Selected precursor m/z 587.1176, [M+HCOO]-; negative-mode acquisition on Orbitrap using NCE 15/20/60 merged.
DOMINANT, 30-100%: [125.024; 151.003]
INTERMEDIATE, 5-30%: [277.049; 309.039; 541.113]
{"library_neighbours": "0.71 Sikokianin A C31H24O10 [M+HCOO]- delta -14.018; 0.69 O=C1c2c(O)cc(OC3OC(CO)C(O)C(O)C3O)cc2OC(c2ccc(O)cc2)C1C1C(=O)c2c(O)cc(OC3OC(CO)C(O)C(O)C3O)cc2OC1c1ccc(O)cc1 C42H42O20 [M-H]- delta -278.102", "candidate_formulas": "C24H27ClO12 (+0.5 ppm), C30H22O10 (-3.5 ppm), C18H29ClF2O14 (-3.7 ppm), C17H32ClFN2O10S2 (+4.3 ppm); 353 CHNOPSFCl formulas within 5 ppm", "formula": "C30H22O10", "fragments": "541.113 C30H21O10-, 309.039 C17H9O6-, 277.049 C17H9O4-, 151.003 C7H3O4-, 125.024 C6H5O3-", "class": "Phenylpropanoids and polyketides > Flavonoids > Biflavonoids and polyflavonoids", "np_class": "Shikimates and Phenylpropanoids > Flavonoids", "smiles": "O=C1c2c(O)cc(O)cc2OC(c2ccc(O)cc2)C1C1C(=O)c2c(O)cc(O)cc2OC1c1ccc(O)cc1", "reported_from": "Stellera chamaejasme, Wikstroemia sikokiana and 6 more"}
